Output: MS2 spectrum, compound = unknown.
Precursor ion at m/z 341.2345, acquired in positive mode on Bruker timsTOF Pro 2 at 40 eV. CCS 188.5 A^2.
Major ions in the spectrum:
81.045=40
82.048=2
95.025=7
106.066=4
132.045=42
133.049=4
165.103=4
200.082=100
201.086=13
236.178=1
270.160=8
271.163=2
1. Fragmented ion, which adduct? [M+H]+
2. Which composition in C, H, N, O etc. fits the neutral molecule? C20H28N4O
3. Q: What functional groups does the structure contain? amide, tertiary amine, benzene ring, pyrrolidine, pyrazole
4. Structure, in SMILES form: CCC(CC)n1ccc(C(=O)Nc2ccccc2CN2CCCC2)n1
